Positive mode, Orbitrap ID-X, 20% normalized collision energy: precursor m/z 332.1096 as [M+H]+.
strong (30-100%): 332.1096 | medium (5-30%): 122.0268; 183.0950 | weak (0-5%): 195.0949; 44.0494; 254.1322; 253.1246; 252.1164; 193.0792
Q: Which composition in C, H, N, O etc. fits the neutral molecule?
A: C13H21N3O3S2
Q: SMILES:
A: CCC1CCc2nc(NC(=O)CN(C)S(C)(=O)=O)sc2C1
